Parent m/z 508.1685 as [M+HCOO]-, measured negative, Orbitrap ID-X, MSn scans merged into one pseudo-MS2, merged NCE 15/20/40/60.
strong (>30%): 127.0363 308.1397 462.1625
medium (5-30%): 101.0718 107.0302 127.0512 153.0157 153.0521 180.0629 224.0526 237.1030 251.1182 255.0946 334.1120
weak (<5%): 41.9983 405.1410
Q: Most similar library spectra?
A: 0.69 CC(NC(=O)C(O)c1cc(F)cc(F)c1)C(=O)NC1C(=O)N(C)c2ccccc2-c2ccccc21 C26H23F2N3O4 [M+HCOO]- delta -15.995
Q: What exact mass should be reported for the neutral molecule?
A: 463.1707
Q: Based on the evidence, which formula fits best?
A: C26H23F2N3O3
Q: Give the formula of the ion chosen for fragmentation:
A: C27H24F2N3O5-
Q: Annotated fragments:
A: 462.1625 C26H22F2N3O3-, 308.1397 C18H18N3O2-, 255.0946 C12H13F2N2O2-, 237.1030 C15H13N2O-, 224.0526 C11H8F2NO2-, 127.0512 C5H7N2O2-, 127.0363 C7H5F2-, 101.0718 C4H9N2O-
Q: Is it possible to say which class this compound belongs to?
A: Amino acids, peptides, and analogues
Q: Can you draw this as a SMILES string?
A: CC(NC(=O)Cc1cc(F)cc(F)c1)C(=O)NC1C(=O)N(C)c2ccccc2-c2ccccc21
